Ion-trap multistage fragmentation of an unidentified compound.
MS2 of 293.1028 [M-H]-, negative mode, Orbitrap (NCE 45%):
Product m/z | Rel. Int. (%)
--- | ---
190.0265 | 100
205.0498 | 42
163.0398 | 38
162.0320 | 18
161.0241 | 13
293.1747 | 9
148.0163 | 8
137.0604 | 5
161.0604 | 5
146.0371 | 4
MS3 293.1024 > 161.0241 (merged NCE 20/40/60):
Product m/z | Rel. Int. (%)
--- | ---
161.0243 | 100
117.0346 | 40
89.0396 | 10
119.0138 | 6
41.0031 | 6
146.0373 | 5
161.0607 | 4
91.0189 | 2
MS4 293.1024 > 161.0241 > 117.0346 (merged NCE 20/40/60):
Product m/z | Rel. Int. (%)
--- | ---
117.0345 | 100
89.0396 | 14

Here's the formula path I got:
C15H17O6- -(C6H12O3)-> C9H5O3- -(CO2)-> C8H5O-
MolecularFormula:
C15H18O6
Output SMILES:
COc1cc(O)c2c(=O)oc(CC(O)CC(C)O)cc2c1
Putative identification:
3-(2,4-dihydroxypentyl)-8-hydroxy-6-methoxyisochromen-1-one
